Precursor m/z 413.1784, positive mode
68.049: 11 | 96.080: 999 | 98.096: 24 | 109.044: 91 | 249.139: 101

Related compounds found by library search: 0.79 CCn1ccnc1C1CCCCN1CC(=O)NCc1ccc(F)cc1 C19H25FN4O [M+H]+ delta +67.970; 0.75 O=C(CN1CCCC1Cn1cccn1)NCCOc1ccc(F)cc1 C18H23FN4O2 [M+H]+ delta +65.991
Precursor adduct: [M+H]+
Formula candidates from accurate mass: C22H22F2N4O2 (+0.1 ppm), C12H29ClN10S2 (+1.1 ppm), C18H31Cl2F5 (-2.8 ppm); 71 CHNOPSFCl formulas within 5 ppm
Candidate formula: C22H22F2N4O2
Resolved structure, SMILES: O=C(CN1CCCCC1c1nc(-c2ccc(F)cc2)no1)NCc1ccc(F)cc1
What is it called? 2-{2-[3-(4-FLUOROPHENYL)-1,2,4-OXADIAZOL-5-YL]PIPERIDIN-1-YL}-N-[(4-FLUOROPHENYL)METHYL]ACETAMIDE
Instrument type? Orbitrap ID-X
Which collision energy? NCE 60
